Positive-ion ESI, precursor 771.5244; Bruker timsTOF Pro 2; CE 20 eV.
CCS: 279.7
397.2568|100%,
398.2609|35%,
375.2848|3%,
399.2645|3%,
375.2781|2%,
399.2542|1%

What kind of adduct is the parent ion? [2M+Na]+. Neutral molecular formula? C21H34N4O2. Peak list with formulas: 397.2568 C21H34N4NaO2+.
